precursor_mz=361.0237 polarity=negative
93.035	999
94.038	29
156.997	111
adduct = [M-H]-
formula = C14H13ClF2N2O3S
precursor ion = C14H12ClF2N2O3S-
fragments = 156.997 C6H5O3S-; 93.035 C6H5O-
smiles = c1cc(C(C)NS(=O)(=O)c2ccccc2OC(F)F)ncc1Cl
name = N-[(1S)-1-(5-chloropyridin-2-yl)ethyl]-2-(difluoromethoxy)benzene-1-sulfonamide
instrument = Bruker timsTOF Pro 2
collision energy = 60 eV
ccs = 172.0
